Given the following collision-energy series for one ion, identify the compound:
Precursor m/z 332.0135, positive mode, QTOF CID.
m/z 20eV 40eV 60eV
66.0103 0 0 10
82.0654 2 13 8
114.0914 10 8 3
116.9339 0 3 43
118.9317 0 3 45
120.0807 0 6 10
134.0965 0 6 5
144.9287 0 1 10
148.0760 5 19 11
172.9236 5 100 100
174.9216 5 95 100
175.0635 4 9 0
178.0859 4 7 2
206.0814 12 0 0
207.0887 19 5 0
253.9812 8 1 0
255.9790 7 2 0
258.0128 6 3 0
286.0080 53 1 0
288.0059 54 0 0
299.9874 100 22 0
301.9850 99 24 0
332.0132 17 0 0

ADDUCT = [M+H]+
FORMULA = C12H14BrNO5
SMILES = COCC1(C(=O)O)CCCN1C(=O)c1coc(Br)c1
NAME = 1-(5-bromofuran-3-carbonyl)-2-(methoxymethyl)pyrrolidine-2-carboxylic acid
